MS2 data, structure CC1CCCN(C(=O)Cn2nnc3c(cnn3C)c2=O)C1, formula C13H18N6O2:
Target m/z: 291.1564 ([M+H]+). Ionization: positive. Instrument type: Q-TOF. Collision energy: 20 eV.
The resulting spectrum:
ms2 <- data.frame(mz_array = c(98.0972, 100.1126, 109.0400, 112.1126, 126.0921, 136.0512, 164.0565, 192.0522, 291.1574),
  intensity_array = c(5, 100, 44, 3, 4, 3, 65, 77, 24))
